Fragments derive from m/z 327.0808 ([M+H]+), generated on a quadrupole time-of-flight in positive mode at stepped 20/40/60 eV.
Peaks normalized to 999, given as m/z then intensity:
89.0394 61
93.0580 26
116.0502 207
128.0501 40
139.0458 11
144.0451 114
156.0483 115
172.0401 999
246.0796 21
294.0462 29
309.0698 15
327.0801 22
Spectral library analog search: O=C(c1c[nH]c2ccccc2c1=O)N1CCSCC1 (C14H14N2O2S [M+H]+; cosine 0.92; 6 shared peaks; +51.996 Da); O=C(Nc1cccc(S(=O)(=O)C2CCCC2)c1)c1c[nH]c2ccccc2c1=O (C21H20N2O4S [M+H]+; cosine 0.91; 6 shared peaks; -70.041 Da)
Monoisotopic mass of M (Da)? 326.0725
Which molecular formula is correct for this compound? C17H14N2O3S
Number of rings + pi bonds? 12
Deduced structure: CS(=O)c1cccc(NC(=O)c2c[nH]c3ccccc3c2=O)c1
